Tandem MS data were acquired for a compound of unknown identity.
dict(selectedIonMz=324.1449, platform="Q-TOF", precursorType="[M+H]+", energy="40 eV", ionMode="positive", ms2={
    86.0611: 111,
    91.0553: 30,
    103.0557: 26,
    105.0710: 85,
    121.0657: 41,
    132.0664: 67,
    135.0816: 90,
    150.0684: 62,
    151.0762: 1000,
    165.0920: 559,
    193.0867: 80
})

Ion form [M+H]+; neutral M computed as 324.1449 - 1.0073 = 323.1376.
Got 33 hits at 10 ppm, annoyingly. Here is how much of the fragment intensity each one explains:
C17H17N5O2 -1.9 ppm, 100%
C16H21NO6 +2.3 ppm, 100%
C14H18FN5O3 -5.4 ppm, 100%
C15H22N3O3P -7.0 ppm, 100%
Tie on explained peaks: C16H21NO6 vs C17H17N5O2. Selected C16H21NO6 at +2.3 ppm, RDBE 7.
Taking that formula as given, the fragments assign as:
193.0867 C11H13O3+, loss of C5H9NO3
165.0920 C10H13O2+, loss of C6H9NO4
151.0762 C9H11O2+, loss of C7H11NO4
135.0816 C9H11O+, loss of C7H11NO5
132.0664 C5H10NO3+, loss of C11H12O3
105.0710 C8H9+, loss of C8H13NO6
86.0611 C4H8NO+, loss of C12H14O5
Bond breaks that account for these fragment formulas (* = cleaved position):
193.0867 *C(=O)CCc1cc(OC)cc(OC)c1
165.0920 *CCc1cc(OC)cc(OC)c1
151.0762 *Cc1cc(OC)cc(OC)c1
132.0664 *N1CCOC(C(=O)O)C1
ID: COc1cc(CCC(=O)N2CCOC(C(=O)O)C2)cc(OC)c1  FORMULA: C16H21NO6
